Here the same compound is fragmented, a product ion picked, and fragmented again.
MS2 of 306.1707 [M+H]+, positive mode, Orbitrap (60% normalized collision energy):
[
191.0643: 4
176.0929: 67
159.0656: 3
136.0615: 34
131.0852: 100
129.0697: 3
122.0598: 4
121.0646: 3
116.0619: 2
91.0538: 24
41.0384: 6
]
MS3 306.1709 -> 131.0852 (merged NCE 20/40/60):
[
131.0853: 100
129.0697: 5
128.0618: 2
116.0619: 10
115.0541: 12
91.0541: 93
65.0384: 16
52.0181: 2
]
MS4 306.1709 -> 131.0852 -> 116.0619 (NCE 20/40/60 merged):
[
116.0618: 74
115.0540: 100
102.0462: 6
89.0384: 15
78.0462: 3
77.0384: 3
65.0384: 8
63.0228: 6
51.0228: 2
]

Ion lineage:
C18H20N5+ -(C8H9N5)-> C10H11+ -(CH3)-> C9H8+
FORMULA: C18H19N5
SMILES: c1ccc2c(c1)CCCC2Nc1ncnc2c1ncn2C1CC1
